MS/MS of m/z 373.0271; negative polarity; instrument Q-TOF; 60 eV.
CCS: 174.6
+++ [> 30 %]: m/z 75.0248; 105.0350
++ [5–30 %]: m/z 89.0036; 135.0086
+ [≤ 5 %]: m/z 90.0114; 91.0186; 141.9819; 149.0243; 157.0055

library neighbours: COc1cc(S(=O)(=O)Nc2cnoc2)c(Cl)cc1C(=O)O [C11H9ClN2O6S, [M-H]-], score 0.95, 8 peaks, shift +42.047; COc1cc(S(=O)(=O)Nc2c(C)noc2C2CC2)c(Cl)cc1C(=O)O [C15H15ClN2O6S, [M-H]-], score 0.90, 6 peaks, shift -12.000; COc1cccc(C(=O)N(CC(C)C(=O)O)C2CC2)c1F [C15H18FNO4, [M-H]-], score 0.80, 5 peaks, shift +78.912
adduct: [M-H]-
formula: C14H15ClN2O6S
precursor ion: C14H14ClN2O6S-
fragments: 135.0086 C7H3O3-, 105.0350 C7H5O-, 91.0186 C6H3O-
groups: carboxylic acid, methoxy, sulfonamide, benzene ring, aryl chloride
smiles: CCc1onc(C)c1NS(=O)(=O)c1cc(OC)c(C(=O)O)cc1Cl
